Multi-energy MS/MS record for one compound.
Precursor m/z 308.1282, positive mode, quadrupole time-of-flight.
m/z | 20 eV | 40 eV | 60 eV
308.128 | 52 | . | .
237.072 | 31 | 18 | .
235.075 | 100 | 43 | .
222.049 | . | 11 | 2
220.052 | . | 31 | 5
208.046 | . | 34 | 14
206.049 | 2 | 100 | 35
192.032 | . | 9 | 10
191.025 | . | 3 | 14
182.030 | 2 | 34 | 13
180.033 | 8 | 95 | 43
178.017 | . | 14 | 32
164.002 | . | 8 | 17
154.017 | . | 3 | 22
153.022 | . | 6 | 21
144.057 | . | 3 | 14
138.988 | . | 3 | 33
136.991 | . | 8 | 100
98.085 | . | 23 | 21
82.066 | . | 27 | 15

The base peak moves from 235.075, C11H12ClN4+, at the lowest energy to 136.991, C6H2ClN2+, at the highest.
- What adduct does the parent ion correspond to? [M+H]+
- What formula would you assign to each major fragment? 235.075 C11H12ClN4+; 206.049 C10H9ClN3+; 180.033 C8H7ClN3+; 178.017 C8H5ClN3+; 164.002 C7H3ClN3+; 154.017 C6H5ClN3+; 153.022 C7H6ClN2+; 136.991 C6H2ClN2+
- MolecularFormula: C14H18ClN5O
- Structure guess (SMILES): N1(c2ncc(C#N)cc2Cl)CCN(CC(=O)NCC)CC1
